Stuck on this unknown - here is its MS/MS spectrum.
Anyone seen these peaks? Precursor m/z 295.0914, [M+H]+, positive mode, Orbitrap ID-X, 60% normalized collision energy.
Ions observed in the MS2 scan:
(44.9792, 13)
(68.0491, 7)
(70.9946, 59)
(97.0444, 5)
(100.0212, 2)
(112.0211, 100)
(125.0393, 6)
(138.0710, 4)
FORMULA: C14H15FN2O2S
GROUPS: carboxylic acid; tertiary amine; benzene ring; thiazole; aryl fluoride
SMILES: Cc1ncc(CN(C)C(C(=O)O)c2ccccc2F)s1
